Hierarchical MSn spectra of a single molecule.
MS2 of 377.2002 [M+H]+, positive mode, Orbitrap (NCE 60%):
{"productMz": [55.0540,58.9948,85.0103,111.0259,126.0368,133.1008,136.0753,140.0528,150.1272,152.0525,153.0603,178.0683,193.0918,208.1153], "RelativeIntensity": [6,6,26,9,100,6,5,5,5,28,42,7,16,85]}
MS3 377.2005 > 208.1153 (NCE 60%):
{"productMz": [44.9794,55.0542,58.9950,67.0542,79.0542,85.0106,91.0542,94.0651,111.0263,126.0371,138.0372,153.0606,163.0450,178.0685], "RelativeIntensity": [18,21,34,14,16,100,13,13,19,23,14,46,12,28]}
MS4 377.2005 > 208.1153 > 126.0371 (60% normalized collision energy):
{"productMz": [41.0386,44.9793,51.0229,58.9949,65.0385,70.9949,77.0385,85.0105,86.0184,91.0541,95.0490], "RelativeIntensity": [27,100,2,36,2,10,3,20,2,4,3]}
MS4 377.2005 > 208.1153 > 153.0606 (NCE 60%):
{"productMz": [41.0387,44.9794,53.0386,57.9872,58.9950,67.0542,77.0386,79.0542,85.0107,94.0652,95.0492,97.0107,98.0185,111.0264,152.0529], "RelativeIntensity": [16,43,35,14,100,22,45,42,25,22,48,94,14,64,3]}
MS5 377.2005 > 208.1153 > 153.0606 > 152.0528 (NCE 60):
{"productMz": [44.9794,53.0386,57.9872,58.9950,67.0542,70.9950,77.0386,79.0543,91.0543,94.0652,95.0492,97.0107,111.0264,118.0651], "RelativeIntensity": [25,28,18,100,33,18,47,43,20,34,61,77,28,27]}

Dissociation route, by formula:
C19H29N4O2S+ -(C7H11N3O2)-> C12H18NS+ -(C6H10)-> C6H8NS+
C19H29N4O2S+ -(C7H11N3O2)-> C12H18NS+ -(C4H7)-> C8H11NS+ -(H)-> C8H10NS+
Question: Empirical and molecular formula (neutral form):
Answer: C19H28N4O2S
Question: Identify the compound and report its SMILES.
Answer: CC1(C)Cc2nc(Cn3cc(C4(O)CCOCC4)nn3)sc2C(C)(C)C1
